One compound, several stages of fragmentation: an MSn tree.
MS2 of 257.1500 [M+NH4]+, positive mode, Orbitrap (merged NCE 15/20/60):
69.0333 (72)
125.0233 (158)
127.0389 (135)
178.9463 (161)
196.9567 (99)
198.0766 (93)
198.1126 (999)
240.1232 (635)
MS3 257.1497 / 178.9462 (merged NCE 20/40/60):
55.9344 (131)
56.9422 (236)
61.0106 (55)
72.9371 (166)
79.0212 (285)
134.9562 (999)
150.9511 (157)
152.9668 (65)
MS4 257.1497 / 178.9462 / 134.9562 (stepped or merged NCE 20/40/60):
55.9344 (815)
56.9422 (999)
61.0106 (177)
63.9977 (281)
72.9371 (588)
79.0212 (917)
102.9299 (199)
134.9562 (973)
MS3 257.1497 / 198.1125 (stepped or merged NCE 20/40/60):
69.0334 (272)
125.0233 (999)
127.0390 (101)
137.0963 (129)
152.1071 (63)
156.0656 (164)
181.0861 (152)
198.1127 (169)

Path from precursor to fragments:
C12H21N2O4+, minus C2H5NO gives C10H16NO3+
1. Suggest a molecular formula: C12H17NO4
2. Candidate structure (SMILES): COc1cc(C(NC(C)=O)C(C)C)oc(=O)c1
3. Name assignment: Campyrone C
